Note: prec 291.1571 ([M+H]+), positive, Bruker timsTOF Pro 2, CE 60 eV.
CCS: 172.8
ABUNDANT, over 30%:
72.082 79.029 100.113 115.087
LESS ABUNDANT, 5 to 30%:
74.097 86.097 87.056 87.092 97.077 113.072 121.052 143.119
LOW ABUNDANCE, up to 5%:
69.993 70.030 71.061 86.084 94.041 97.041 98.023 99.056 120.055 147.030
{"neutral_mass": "290.1491", "precursor_ion": "C13H19N6O2+", "fragments": "115.087 C5H11N2O+, 100.113 C6H14N+, 79.029 C4H3N2+", "formula": "C13H18N6O2", "rdbe": "8", "groups": "amide; tertiary amine", "smiles": "CCN(CC)CCNC(=O)c1nc(-c2cnccn2)no1"}
